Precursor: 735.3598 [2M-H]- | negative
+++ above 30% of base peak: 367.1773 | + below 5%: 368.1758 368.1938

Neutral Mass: 368.1848
Formula: C20H24N4O3
Instrument: Bruker timsTOF Pro 2
Collision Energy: 20 eV
Ccs: 261.5
